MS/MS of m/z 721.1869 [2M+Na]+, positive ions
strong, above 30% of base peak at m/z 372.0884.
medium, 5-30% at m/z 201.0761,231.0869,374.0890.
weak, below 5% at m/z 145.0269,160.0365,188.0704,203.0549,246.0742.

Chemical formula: C17H19NO5S
What's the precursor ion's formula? C34H38N2NaO10S2+
Inferred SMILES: S(=O)(=O)(Cc1ccoc1C(=O)NCC1CCCO1)c1ccccc1
Which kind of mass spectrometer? Bruker timsTOF Pro 2
CE: 60 eV
CCS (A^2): 246.2
